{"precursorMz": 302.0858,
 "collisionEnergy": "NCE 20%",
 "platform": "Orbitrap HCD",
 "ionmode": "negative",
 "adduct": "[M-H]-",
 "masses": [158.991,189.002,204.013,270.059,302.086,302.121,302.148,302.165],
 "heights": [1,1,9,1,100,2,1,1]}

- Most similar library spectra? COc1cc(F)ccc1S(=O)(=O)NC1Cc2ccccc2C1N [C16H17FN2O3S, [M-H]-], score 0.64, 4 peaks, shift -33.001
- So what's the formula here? C13H18FNO4S
- Identify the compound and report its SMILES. COc1ccc(F)cc1S(=O)(=O)NCC1(O)CCCC1
